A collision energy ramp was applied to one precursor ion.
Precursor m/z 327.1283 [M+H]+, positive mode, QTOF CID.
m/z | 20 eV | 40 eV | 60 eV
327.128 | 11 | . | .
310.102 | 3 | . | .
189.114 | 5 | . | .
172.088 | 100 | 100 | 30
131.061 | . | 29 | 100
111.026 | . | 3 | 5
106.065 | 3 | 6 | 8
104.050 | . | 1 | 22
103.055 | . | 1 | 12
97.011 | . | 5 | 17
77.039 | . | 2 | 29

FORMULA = C17H18N4OS
SMILES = O=C(CCc1ccsc1)NC(c1ccccc1)c1n[nH]c(C)n1
NAME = N-[(5-methyl-1H-1,2,4-triazol-3-yl)(phenyl)methyl]-3-(thiophen-3-yl)propanamide
